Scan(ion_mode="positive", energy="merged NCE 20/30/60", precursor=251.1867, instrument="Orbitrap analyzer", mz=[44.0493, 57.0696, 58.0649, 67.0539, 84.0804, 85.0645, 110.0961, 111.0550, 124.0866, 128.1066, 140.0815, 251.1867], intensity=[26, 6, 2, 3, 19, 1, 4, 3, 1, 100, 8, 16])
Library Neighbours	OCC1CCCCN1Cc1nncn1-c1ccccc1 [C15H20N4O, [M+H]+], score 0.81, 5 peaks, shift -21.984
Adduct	[M+H]+
Formula	C13H22N4O
Fragments	128.1066 C7H14NO+, 110.0961 C7H12N+, 84.0804 C5H10N+, 57.0696 C4H9+, 44.0493 C2H6N+
Diagnostic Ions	84.0804 = tetrahydropyridinium (piperidine type), 57.0696 = butyl cation
Smiles	CC1CN(Cc2nnc(C3CC3)n2C)CCC1O
